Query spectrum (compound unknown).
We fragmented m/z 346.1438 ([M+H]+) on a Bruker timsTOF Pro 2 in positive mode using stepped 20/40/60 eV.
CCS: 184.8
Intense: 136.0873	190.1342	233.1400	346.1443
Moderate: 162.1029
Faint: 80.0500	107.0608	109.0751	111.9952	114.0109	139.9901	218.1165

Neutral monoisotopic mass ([M+H]+): 346.1438 - 1.0073 = 345.1365 Da
Taking C17H20ClN5O from the 64 candidates at 10 ppm (+2.6 ppm error, RDBE 10).
Observed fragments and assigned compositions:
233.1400 C12H17N4O+, loss of C5H4ClN
190.1342 C11H16N3+, loss of C6H5ClN2O
162.1029 C9H12N3+, loss of C8H9ClN2O
136.0873 C7H10N3+, loss of C10H11ClN2O
114.0109 C5H5ClN+, loss of C12H16N4O
111.9952 C5H3ClN+, loss of C12H18N4O
Substructures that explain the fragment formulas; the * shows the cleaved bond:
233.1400 *C(=O)NC1CCN(c2cc(CC)ncn2)CC1
190.1342 *C1CCN(c2cc(CC)ncn2)CC1
114.0109 *c1ncccc1Cl
111.9952 *c1ncccc1Cl
The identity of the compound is c1c(CC)ncnc1N1CCC(NC(=O)c2ncccc2Cl)CC1, formula C17H20ClN5O.
